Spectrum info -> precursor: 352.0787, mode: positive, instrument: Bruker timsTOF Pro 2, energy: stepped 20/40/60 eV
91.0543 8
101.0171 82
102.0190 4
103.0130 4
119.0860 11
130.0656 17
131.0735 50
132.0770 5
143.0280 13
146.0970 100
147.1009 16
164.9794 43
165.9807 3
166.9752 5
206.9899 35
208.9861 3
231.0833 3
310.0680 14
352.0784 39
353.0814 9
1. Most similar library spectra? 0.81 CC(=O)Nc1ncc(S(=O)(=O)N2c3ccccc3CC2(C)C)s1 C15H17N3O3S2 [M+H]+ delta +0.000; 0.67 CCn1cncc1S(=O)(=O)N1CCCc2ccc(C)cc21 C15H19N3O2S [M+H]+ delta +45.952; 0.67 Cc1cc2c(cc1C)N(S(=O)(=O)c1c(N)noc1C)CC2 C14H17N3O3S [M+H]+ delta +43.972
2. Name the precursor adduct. [M+H]+
3. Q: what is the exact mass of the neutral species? 351.0711
4. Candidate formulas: C15H17N3O3S2 (+0.8 ppm), C12H18FN3O4S2 (-2.4 ppm), C9H19FNO10P (-4.7 ppm), C13H16F3N3OS2 (+7.8 ppm); 105 CHNOPSFCl formulas within 10 ppm
5. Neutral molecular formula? C15H17N3O3S2
6. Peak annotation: 310.0680 C13H16N3O2S2+, 164.9794 C3H5N2O2S2+, 146.0970 C10H12N+, 143.0280 C5H7N2OS+, 131.0735 C9H9N+, 130.0656 C9H8N+, 119.0860 C9H11+, 101.0171 C3H5N2S+
7. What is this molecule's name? N-{5-[(5,6-dimethyl-2,3-dihydro-1H-indol-1-yl)sulfonyl]-1,3-thiazol-2-yl}acetamide
8. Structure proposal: CC(=O)Nc1ncc(S(=O)(=O)N2CCc3cc(C)c(C)cc32)s1
